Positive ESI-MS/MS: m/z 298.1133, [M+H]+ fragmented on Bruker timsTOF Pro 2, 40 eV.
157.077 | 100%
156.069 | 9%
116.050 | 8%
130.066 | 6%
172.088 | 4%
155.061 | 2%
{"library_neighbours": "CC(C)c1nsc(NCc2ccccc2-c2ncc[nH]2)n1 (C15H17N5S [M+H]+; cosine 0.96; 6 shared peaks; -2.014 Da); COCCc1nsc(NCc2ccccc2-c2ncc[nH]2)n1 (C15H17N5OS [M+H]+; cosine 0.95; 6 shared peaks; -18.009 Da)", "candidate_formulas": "C15H15N5S (+4.1 ppm), C11H21ClFN3OS (-5.9 ppm), C13H25Cl2NS (-8.3 ppm); 33 CHNOPSFCl formulas within 10 ppm", "formula": "C15H15N5S", "fragments": "172.088 C10H10N3+, 157.077 C10H9N2+, 156.069 C10H8N2+", "smiles": "c1ccc(-c2ncc[nH]2)c(CNc2nc(C3CC3)ns2)c1"}
